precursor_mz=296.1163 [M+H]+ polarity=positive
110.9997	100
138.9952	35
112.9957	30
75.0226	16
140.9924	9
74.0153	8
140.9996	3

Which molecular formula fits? C14H18ClN3O2. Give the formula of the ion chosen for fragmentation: C14H19ClN3O2+. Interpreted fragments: 138.9952 C7H4ClO+, 110.9997 C6H4Cl+, 75.0226 C6H3+. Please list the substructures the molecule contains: amide, urea, benzene ring, piperazine, aryl chloride. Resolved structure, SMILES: c1cccc(C(=O)N2CCN(C(=O)NCC)CC2)c1Cl. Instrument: Bruker timsTOF Pro 2. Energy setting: 60 eV. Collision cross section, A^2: 165.2.
